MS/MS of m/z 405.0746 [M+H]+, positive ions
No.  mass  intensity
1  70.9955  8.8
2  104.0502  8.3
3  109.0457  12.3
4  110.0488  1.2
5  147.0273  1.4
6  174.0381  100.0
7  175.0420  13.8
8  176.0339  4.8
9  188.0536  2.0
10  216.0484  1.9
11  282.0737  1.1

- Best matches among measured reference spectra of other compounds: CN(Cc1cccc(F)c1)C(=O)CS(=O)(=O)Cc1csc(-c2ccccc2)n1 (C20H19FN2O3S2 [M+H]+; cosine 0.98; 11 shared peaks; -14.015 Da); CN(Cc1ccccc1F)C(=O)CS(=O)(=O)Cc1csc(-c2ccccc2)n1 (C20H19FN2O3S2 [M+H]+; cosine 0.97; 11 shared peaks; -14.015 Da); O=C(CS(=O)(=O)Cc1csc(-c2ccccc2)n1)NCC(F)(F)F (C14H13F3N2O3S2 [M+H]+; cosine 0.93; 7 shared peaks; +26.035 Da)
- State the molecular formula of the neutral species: C19H17FN2O3S2
- Precursor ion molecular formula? C19H18FN2O3S2+
- What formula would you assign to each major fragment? 109.0457 C7H6F+
- Do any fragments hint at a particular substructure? 109.0457 = fluorobenzyl
- how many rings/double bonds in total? 12
- Annotated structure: Fc1ccccc1CNC(=O)CS(=O)(=O)Cc1csc(-c2ccccc2)n1
- Library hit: N-[(2-fluorophenyl)methyl]-2-[(2-phenyl-1,3-thiazol-4-yl)methanesulfonyl]acetamide
- MS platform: Bruker timsTOF Pro 2
- Collision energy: 40 eV
- Collision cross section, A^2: 188.9
